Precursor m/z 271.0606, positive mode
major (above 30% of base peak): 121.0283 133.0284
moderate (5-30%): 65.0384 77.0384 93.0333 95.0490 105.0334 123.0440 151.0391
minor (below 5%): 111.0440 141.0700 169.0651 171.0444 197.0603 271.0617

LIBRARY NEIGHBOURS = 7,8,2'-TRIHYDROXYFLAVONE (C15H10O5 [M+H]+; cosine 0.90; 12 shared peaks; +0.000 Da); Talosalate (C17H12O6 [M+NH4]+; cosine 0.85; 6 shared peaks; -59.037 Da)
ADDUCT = [M+H]+
FORMULA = C15H10O5
PRECURSOR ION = C15H11O5+
FRAGMENTS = 111.0440 C6H7O2+, 93.0333 C6H5O+, 77.0384 C6H5+, 65.0384 C5H5+
SMILES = O=c1cc(-c2ccc(O)c(O)c2O)oc2ccccc12
NAME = 2-D08
INSTRUMENT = Orbitrap ID-X
COLLISION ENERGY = NCE 60%
